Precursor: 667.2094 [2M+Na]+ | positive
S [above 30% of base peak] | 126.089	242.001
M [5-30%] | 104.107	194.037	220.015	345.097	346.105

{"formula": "C14H18N4O3S", "fragments": "220.015 C7H7N3NaO2S+, 126.089 C5H13NNaO+, 104.107 C5H14NO+", "rdbe": "8", "smiles": "CC(C)N(CCO)C(=O)Nc1nnc(C=Cc2ccco2)s1", "instrument": "Bruker timsTOF Pro 2", "collision_energy": "60 eV", "ccs": "249.3"}
